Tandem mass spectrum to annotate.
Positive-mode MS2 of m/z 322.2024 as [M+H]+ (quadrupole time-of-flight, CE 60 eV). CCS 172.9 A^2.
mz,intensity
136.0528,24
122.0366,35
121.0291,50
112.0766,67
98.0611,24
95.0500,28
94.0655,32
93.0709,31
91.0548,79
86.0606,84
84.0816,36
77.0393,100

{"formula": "C18H27NO4", "smiles": "C1OCCN(CCOc2ccccc2OC)C1C1CCCC1O"}
